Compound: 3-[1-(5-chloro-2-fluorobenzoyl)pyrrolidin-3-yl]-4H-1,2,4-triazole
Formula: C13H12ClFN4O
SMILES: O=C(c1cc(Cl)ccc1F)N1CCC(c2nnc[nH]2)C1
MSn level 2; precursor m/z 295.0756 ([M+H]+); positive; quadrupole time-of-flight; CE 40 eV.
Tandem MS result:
Intense (> 30 %): 156.9857 [C7H3ClFO+] | Moderate (5–30 %): 128.9909 [C6H3ClF+]
